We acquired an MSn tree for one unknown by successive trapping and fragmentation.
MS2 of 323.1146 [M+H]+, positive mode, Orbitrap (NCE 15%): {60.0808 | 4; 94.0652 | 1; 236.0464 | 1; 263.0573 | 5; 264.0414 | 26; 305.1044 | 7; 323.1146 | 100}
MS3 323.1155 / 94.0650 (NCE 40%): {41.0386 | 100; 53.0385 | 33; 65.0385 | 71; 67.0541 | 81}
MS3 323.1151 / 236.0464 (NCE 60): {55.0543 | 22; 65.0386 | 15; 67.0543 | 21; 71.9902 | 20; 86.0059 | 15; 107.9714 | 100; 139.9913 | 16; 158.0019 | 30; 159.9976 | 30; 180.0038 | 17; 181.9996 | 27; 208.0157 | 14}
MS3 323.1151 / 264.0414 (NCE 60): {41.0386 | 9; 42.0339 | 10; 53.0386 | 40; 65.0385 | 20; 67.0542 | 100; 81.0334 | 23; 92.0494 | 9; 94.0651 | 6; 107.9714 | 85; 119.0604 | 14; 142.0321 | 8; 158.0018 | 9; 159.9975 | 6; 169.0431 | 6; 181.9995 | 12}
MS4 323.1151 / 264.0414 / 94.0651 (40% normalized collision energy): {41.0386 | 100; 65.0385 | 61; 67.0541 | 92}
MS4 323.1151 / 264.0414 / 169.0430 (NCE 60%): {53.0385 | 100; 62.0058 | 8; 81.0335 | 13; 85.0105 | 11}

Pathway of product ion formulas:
C12H18F3N4OS+, minus C6H10F3N3OS gives C6H8N+
C12H18F3N4OS+, minus C4H9NO gives C8H9F3N3S+
C12H18F3N4OS+, minus C3H9N gives C9H9F3N3OS+, minus C3HF3N2OS gives C6H8N+
FORMULA: C12H17F3N4OS
SMILES: CCCNC(=O)C1CCCN(c2nc(C(F)(F)F)ns2)C1
